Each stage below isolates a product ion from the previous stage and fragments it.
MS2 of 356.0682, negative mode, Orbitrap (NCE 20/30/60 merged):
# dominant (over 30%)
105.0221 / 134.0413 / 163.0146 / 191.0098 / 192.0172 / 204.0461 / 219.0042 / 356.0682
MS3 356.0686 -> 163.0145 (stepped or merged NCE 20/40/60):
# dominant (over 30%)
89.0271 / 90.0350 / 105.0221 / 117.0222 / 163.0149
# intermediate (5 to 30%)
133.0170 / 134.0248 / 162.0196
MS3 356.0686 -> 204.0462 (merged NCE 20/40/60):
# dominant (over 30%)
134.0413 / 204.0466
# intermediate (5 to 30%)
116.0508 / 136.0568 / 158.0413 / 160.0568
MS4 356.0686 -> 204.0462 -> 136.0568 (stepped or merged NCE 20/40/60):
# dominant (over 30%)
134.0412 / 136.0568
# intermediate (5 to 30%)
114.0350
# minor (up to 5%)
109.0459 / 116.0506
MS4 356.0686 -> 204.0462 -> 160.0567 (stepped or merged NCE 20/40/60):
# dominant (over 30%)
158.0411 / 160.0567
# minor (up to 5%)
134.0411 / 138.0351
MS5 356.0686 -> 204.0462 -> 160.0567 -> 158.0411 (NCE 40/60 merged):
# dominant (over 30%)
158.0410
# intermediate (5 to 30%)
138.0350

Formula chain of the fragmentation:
C17H11FN3O5- -(C10H8FNO2)-> C7H3N2O3-
1. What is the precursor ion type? [M-H]-
2. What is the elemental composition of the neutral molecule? C17H12FN3O5
3. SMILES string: O=C(Cn1c(=O)oc2cc([N+](=O)[O-])ccc21)N1CCc2ccc(F)cc21
